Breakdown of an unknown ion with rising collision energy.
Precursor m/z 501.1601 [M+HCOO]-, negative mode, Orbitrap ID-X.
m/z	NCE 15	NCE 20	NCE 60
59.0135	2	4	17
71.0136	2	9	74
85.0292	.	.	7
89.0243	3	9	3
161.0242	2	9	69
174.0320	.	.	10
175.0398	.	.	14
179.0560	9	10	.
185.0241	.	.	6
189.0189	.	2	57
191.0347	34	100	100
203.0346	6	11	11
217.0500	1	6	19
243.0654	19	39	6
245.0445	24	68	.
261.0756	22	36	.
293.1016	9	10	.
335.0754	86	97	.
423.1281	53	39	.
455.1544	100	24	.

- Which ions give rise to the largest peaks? 455.1544 C21H27O11-; 423.1281 C20H23O10-; 335.0754 C16H15O8-; 261.0756 C14H13O5-; 245.0445 C13H9O5-; 243.0654 C14H11O4-; 217.0500 C12H9O4-; 203.0346 C11H7O4-
- MolecularFormula: C21H28O11
- Annotation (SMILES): COc1cc2oc(=O)ccc2cc1C(OC1OC(CO)C(O)C(O)C1O)C(O)C(C)(C)O
